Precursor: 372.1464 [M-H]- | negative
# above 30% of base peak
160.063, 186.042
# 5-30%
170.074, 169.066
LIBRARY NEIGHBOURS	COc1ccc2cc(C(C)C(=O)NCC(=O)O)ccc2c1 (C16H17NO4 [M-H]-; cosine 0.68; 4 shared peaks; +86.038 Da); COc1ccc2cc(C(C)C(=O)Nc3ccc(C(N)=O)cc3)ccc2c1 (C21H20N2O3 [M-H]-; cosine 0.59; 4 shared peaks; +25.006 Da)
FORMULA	C21H19N5O2
FRAGMENTS	186.042 C8H4N5O-, 169.066 C12H9O-, 160.063 C7H6N5-
SMILES	COc1ccc2cc(C(C)C(=O)Nc3nnc(-c4ccccn4)[nH]3)ccc2c1
INSTRUMENT	Bruker timsTOF Pro 2
COLLISION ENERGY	40 eV
CCS	204.8
